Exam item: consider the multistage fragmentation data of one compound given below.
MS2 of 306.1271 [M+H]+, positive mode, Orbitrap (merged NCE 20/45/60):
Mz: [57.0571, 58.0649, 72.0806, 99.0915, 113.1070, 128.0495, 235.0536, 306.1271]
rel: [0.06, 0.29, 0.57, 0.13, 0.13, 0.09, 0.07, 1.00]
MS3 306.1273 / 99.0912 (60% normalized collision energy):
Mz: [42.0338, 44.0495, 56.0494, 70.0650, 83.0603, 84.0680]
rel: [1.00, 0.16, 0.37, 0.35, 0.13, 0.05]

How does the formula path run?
C15H20N3O2S+, minus C10H9NO2S gives C5H11N2+
1. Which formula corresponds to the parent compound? C15H19N3O2S
2. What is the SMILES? n1cccc2cccc(S(=O)(=O)N3CCN(CC)CC3)c12
